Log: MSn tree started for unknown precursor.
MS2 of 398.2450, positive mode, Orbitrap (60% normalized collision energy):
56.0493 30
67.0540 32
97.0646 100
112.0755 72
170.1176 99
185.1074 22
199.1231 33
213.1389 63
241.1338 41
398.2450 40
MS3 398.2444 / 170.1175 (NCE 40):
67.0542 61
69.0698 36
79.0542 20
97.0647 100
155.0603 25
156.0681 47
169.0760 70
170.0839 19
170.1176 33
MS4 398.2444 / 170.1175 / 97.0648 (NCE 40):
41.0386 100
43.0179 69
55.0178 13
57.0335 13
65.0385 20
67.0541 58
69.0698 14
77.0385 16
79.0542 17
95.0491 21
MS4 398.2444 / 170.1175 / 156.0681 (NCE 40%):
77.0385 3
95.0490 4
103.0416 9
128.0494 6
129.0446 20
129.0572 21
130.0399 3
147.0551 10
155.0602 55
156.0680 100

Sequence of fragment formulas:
C23H32N3O3+, minus C14H16N2O gives C9H16NO2+, minus C3H7NO gives C6H9O+
{"adduct": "[M+H]+", "formula": "C23H31N3O3", "smiles": "O=C(Cn1c(C2CCCCC2)nc2ccccc21)N1CCOC2(CCOCC2)C1"}
